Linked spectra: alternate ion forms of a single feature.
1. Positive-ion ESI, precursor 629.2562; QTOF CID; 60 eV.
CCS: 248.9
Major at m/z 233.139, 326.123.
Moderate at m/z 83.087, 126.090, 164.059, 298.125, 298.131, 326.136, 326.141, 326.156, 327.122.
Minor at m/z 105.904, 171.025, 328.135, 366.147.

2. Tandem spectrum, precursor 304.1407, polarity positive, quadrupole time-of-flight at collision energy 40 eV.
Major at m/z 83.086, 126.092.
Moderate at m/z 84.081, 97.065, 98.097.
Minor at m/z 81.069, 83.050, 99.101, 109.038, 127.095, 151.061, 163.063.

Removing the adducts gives 303.1335 from 629.2562 as [2M+Na]+; 303.1334 from 304.1407 as [M+H]+.
{"formula": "C14H17N5O3", "fragments": "from the [2M+Na]+ precursor, 326.123 C14H17N5NaO3+, 83.087 C6H11+", "smiles": "COc1cnc(-c2noc(C(=O)N3CCC(C)CC3)n2)cn1"}
